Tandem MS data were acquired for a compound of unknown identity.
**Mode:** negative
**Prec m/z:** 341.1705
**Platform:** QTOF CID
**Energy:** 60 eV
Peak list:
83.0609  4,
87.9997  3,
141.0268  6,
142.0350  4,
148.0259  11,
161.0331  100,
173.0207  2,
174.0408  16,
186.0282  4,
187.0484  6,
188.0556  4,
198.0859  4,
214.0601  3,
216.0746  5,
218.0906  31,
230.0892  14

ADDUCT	[M-H]-
FORMULA	C15H21F3N6
RDBE	7
GROUPS	tertiary amine, piperidine, imidazole, trifluoromethyl
SMILES	CC(C)n1ncnc1CN1CCCC(c2ncc(C(F)(F)F)[nH]2)C1
NAME	1-{[1-(propan-2-yl)-1H-1,2,4-triazol-5-yl]methyl}-3-[5-(trifluoromethyl)-1H-imidazol-2-yl]piperidine
